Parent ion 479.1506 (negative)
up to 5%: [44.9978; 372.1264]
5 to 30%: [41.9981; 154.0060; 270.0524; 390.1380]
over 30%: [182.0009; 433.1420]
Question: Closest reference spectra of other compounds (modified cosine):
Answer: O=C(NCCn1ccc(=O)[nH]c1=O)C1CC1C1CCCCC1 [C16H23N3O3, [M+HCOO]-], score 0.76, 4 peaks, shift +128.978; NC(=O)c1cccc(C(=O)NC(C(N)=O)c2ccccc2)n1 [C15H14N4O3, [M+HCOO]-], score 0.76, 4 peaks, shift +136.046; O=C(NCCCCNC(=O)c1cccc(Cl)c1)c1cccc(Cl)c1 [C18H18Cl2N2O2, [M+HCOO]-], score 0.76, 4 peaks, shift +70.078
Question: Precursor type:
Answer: [M+HCOO]-
Question: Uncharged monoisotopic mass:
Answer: 434.1521
Question: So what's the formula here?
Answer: C21H24ClFN4O3
Question: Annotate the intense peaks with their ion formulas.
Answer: 390.1380 C20H22ClFN3O2-; 41.9981 CNO-
Question: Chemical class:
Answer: Benzenoids > Benzene and substituted derivatives > N-phenylureas
Question: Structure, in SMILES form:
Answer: CC1CN(Cc2ccc(F)cc2)CCN1C(=O)COc1ccc(Cl)cc1NC(N)=O
Question: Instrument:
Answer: Orbitrap ID-X
Question: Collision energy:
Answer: NCE 20
